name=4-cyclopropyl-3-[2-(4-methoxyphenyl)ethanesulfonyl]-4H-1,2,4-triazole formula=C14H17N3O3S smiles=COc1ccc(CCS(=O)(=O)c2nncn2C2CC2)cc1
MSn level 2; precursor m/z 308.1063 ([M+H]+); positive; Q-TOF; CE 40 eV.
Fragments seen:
Low abundance (0-5%): 91.0551 134.0734. Less abundant (5-30%): 77.0397 79.0554 103.0551 120.0579 121.0650. Abundant (30-100%): 105.0709 135.0815.
Collision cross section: 161.8
